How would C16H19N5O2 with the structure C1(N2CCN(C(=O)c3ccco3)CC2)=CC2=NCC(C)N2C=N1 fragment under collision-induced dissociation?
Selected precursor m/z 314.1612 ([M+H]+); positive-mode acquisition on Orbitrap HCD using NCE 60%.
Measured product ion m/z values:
164.0704 / 999 <C9H10NO2+>
95.0125 / 799 <C5H3O2+>
70.0649 / 191 <C4H8N+>
177.1134 / 175 <C9H13N4+>
314.1614 / 147 <C16H20N5O2+>
152.0816 / 109
163.0863 / 35 <C9H11N2O+>
149.0946 / 30 <C8H11N3+>
133.0758 / 28 <C8H9N2+>
150.1024 / 27 <C8H12N3+>
138.0549 / 23 <C7H8NO2+>
42.0338 / 22 <C2H4N+>
